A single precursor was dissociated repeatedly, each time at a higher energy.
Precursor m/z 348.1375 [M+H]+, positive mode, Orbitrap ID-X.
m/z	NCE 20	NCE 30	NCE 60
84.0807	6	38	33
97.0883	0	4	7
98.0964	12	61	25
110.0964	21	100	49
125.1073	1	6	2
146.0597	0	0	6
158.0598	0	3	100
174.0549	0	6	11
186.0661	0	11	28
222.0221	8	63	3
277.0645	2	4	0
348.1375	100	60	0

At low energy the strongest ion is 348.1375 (C17H22N3O3S+), but at high energy 158.0598 (C10H8NO+) outgrows it.
- What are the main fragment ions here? 222.0221 C10H8NO3S+, 158.0598 C10H8NO+, 110.0964 C7H12N+, 98.0964 C6H12N+, 84.0807 C5H10N+
- Write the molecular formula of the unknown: C17H21N3O3S
- Best-matching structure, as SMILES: Cc1nc(-c2ccc(S(=O)(=O)N3CC(N4CCCC4)C3)cc2)co1
